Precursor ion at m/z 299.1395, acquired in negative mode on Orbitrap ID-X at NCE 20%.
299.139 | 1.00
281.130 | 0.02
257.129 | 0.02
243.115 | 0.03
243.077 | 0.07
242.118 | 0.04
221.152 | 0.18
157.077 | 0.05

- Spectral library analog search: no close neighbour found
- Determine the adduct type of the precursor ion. [M-H]-
- Composition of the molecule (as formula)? C12H21ClN6O
- Proposed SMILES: n1c(Cl)nc(N(CCCC)NC(C)=O)nc1NC(C)C
